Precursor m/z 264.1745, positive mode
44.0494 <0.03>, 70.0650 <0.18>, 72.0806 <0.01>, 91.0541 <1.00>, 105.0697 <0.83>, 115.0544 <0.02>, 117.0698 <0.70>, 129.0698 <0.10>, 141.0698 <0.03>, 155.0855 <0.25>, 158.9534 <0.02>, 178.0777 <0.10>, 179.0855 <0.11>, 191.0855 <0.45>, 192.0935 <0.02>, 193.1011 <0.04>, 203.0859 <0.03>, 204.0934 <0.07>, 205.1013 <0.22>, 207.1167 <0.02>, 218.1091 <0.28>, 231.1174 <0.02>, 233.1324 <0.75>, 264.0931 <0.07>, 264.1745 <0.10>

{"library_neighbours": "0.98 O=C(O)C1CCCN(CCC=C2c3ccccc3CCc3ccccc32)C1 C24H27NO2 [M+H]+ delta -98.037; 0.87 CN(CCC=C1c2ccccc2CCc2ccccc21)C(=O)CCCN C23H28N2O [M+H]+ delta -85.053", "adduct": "[M+H]+", "neutral_mass": "263.1674", "formula": "C19H21N", "fragments": "233.1324 C18H17+, 191.0855 C15H11+, 117.0698 C9H9+, 105.0697 C8H9+, 91.0541 C7H7+", "class": "Benzenoids > Dibenzocycloheptenes", "smiles": "c1ccc2c(c1)CCc1ccccc1C2=CCCNC", "name": "nortriptyline", "instrument": "Orbitrap ID-X", "collision_energy": "30% (normalized)"}
